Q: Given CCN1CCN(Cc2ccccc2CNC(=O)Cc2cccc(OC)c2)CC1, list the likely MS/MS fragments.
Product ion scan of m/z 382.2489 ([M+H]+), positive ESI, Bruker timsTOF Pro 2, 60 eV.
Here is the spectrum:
#Ion m/z	RelativeIntensity	assignment
77.0392	10	C6H5+
78.0471	2	C6H6+
84.0813	2	C5H10N+
91.0547	28	C7H7+
93.0705	34	C7H9+
105.0704	12	C8H9+
118.0657	6	C8H8N+
120.0814	100	C8H10N+
121.0670	62	C8H9O+
146.0968	2	C10H12N+
165.0709	4
178.0785	3
191.0859	4
192.0940	4
194.0719	2
208.0892	11
CCS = 193.1
